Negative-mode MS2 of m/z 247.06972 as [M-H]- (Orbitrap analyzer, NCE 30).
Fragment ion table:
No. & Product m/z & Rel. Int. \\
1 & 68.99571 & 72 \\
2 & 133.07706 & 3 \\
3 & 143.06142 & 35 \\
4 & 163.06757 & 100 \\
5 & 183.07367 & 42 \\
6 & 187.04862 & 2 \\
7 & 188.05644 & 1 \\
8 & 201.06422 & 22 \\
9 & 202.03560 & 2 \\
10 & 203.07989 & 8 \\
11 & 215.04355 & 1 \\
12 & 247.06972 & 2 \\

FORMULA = C10H11F3N2O2
SMILES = O=C(O)Cn1nc(C(F)(F)F)c2c1CCCC2
